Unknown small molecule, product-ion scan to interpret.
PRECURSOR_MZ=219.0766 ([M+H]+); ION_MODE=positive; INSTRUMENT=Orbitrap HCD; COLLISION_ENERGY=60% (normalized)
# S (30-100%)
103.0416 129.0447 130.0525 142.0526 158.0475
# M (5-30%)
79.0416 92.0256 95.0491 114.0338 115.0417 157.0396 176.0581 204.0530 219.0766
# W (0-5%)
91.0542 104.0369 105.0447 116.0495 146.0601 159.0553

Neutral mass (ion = [M+H]+): 219.0766 - 1.0073 = 218.0693 Da.
Filtering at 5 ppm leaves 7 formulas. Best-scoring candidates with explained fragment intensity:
C11H10N2O3 +0.8 ppm, 100%
C9H12F2N2S +1.8 ppm, 20%
C8H14ClF3O +3.7 ppm, 0%
C8H11FN2O4 -4.4 ppm, 8%
C6H11ClN6O +4.8 ppm, 11%
For C11H10N2O3, m/z 158.0475 corresponds to C9H6N2O+; C9H12F2N2S offers no such fragment.
Fragment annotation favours C11H10N2O3, with a +0.8 ppm error and RDBE of 8.
Annotated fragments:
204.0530 C10H8N2O3+, loss of a methyl radical (CH3)
176.0581 C9H8N2O2+, loss of C2H3O
158.0475 C9H6N2O+, loss of C2H5O2
142.0526 C9H6N2+, loss of C2H5O3
130.0525 C8H6N2+, loss of C3H5O3
129.0447 C8H5N2+, loss of C3H6O3
95.0491 C6H7O+, loss of C5H4N2O2
Fragment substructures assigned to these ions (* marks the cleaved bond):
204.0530 *Oc1cccc(-n2ccc(C(=O)O)n2)c1
158.0475 *Oc1cccc(-n2ccc(*)n2)c1
142.0526 *c1cccc(-n2ccc(*)n2)c1
95.0491 *Oc1cccc(*)c1
Everything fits COc1cccc(-n2ccc(C(=O)O)n2)c1, a C11H10N2O3 molecule.
